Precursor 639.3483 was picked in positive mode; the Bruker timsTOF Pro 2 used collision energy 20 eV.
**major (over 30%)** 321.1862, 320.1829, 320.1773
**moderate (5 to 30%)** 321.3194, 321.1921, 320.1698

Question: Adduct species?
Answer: [2M+H]+
Question: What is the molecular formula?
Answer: C17H22FN3O2
Question: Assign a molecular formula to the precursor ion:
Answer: C34H45F2N6O4+
Question: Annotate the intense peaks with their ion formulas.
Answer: 320.1773 C17H23FN3O2+
